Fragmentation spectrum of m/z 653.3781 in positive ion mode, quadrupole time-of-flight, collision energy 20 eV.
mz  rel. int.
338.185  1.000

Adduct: [2M+Na]+
Formula: C18H25N3O2
Fragments: 338.185 C18H25N3NaO2+
